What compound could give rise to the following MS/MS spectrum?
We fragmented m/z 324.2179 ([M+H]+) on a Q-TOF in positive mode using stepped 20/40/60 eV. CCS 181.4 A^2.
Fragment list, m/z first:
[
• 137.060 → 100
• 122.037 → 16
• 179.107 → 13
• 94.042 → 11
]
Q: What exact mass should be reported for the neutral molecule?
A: 323.2097
Q: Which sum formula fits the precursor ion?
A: C18H30NO4+
Q: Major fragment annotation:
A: 179.107 C11H15O2+; 137.060 C8H9O2+; 122.037 C7H6O2+
Q: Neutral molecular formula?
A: C18H29NO4
Q: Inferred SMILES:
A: COCC1CC(OC)CN1Cc1ccc(OC(C)C)c(OC)c1
